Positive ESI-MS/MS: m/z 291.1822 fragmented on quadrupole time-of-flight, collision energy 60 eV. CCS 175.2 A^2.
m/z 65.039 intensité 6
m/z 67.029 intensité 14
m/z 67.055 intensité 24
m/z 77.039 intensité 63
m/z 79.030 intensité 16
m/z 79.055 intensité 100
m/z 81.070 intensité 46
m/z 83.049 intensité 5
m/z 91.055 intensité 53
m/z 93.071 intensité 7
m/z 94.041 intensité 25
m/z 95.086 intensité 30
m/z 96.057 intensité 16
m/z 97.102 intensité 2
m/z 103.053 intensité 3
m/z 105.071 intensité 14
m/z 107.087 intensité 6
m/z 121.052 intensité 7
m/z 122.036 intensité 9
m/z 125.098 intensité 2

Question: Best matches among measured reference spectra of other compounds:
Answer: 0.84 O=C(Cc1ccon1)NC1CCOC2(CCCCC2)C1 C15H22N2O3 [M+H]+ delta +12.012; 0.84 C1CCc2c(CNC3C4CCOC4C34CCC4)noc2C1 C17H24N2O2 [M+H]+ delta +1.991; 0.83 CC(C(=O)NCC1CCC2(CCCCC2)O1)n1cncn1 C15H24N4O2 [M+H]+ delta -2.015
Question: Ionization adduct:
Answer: [M+H]+
Question: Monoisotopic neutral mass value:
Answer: 290.1743
Question: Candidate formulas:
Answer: C12H23FN4O3 (-1.7 ppm), C15H22N4O2 (+2.2 ppm), C13H27N2O3P (-3.5 ppm), C8H19FN10O (+7.5 ppm); 11 CHNOPSFCl formulas within 10 ppm
Question: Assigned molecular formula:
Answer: C15H22N4O2
Question: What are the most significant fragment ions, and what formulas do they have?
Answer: 96.057 C4H6N3+; 95.086 C7H11+; 94.041 C4H4N3+; 91.055 C7H7+; 81.070 C6H9+; 79.055 C6H7+; 77.039 C6H5+; 67.055 C5H7+
Question: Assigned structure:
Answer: CCNC(=O)c1ccc(NC2CCCC3OCCC23)nn1
